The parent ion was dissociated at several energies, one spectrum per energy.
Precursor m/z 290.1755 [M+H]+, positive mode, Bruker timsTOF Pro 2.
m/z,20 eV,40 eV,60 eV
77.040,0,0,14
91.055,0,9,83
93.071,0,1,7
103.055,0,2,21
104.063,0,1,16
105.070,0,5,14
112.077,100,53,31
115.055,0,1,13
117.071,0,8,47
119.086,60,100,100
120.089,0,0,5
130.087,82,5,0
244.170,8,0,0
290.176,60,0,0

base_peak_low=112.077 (C6H10NO+); base_peak_high=119.086 (C9H11+)
Fragments: 130.087 C6H12NO2+; 119.086 C9H11+; 117.071 C9H9+; 115.055 C9H7+; 112.077 C6H10NO+; 105.070 C8H9+; 104.063 C8H8+; 103.055 C8H7+
Formula: C17H23NO3
Smiles: Cc1ccccc1C(C)CC(=O)NC1CCC(C(=O)O)C1
